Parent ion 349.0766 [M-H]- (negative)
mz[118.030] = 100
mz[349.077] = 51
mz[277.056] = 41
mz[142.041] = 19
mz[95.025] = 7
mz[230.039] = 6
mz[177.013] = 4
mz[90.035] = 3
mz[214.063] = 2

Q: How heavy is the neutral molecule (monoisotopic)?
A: 350.0837
Q: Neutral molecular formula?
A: C18H14N4O2S
Q: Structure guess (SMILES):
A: CC(Oc1ccc(C#N)cc1)C(=O)Nc1nc(-c2ccccc2)ns1
Q: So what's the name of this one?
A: 2-(4-cyanophenoxy)-N-(3-phenyl-1,2,4-thiadiazol-5-yl)propanamide
Q: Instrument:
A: Bruker timsTOF Pro 2
Q: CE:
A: stepped 20/40/60 eV
Q: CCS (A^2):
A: 188.5
